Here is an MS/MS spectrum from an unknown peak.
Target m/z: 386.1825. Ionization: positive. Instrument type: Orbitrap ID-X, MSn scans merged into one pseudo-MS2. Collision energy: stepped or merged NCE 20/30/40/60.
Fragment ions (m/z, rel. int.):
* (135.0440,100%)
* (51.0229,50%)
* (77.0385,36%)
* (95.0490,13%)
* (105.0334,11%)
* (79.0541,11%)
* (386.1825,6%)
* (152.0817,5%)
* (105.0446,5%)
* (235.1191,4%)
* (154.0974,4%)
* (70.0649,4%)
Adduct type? [M+H]+
Q: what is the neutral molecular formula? C19H23N5O4
Enter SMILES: CN(C)c1cncc(OC2CCN(C(=O)NCc3ccc4c(c3)OCO4)C2)n1
